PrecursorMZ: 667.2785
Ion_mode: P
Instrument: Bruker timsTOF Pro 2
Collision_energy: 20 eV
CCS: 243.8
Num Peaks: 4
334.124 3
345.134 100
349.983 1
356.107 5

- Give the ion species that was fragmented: [2M+Na]+
- Give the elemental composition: C15H19FN4O3
